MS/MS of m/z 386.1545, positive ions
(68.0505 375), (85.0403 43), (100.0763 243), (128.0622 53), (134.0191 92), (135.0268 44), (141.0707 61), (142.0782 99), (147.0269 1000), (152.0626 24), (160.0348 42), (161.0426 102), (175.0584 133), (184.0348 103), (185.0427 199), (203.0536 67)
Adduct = [M+H]+
Neutral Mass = 385.1460
Formula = C20H23N3O3S
Fragments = 185.0427 C12H9S+; 175.0584 C11H11S+; 147.0269 C9H7S+; 100.0763 C5H10NO+; 68.0505 C4H6N+
Smiles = c1ccc2scc(CCCC(=O)N3CC(OC)CC3c3nnc(C)o3)c2c1
Instrument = Bruker timsTOF Pro 2
Collision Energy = 60 eV
Ccs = 180.8
